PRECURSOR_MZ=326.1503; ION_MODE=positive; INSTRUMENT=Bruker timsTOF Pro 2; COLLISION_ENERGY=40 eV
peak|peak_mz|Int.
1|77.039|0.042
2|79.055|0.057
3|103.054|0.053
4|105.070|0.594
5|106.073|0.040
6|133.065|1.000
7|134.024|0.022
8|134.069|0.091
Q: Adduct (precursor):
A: [M+H]+
Q: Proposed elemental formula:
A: C18H19N3O3
Q: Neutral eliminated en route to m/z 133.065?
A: C9H11N3O2
Q: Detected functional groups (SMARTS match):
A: amide; benzene ring; pyrrolidine
Q: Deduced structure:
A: Cc1cc(C)cc(C(=O)N2CC3CC2C3c2ocnc2C(N)=O)c1
